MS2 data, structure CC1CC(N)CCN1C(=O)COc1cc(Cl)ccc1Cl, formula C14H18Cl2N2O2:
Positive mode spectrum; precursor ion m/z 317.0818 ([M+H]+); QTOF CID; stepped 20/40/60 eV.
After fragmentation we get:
98.097 37 C6H12N+
111.000 22 C6H4Cl+
144.961 33 C6H3Cl2+
146.977 17 C6H5Cl2+
174.972 43 C7H5Cl2O+
272.061 18 C13H16Cl2NO+
300.056 100 C14H16Cl2NO2+
317.082 72 C14H19Cl2N2O2+
Ion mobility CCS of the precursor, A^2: 172.5
